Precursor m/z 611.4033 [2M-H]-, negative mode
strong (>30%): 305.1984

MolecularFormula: C16H26N4O2. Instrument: Bruker timsTOF Pro 2. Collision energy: 40 eV. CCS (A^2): 248.7.
